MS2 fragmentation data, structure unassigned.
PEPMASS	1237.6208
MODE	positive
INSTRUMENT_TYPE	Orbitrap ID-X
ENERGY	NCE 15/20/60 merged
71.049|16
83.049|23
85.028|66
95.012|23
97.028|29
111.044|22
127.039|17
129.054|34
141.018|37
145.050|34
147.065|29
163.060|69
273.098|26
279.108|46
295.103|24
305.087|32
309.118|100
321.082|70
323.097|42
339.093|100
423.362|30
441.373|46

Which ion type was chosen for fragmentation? [M+H]+. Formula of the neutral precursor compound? C59H96O27. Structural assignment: CC1OC(OC2C(OC3C(O)C(C(=O)O)OC(OC4CCC5(C)C(CCC6(C)C5CCC57OCC8(CCC(C)(C)CC85)C(O)CC67C)C4(C)C)C3OC3OC(CO)C(OC4OCC(O)C(O)C4O)C(O)C3O)OC(CO)C(O)C2O)C(O)C(O)C1O. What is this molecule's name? Primulic acid 2. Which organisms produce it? Primula veris.
